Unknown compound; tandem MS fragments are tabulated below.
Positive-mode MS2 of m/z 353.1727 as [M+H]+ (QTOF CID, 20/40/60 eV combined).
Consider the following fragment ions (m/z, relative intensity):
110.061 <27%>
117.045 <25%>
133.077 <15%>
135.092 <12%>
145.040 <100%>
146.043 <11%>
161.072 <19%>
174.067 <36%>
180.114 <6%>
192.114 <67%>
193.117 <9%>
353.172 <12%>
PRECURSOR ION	C18H21N6O2+
FRAGMENTS	192.114 C10H14N3O+; 174.067 C9H8N3O+; 161.072 C9H9N2O+; 145.040 C8H5N2O+; 135.092 C8H11N2+; 133.077 C8H9N2+; 117.045 C7H5N2+; 110.061 C6H8NO+
FORMULA	C18H20N6O2
GROUPS	amide, lactam, benzene ring, imidazole, pyrazole
SMILES	CN1C(=O)CC(CNC(=O)c2cccc3[nH]cnc23)C1c1cnn(C)c1
